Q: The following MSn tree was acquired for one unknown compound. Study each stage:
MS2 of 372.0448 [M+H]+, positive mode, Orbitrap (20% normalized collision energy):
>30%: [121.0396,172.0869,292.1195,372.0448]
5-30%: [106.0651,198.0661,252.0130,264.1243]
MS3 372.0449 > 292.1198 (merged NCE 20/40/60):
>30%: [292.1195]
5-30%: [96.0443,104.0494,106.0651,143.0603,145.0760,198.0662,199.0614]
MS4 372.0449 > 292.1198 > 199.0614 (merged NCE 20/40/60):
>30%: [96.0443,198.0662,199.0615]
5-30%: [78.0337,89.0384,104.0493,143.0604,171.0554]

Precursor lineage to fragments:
C16H15BrN5O+ -(BrH)-> C16H14N5O+ -(C6H7N)-> C10H7N4O+
Q: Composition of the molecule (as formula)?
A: C16H14BrN5O
Q: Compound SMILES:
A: O=c1c(Br)c(NCCc2ccccn2)cnn1-c1ccccn1
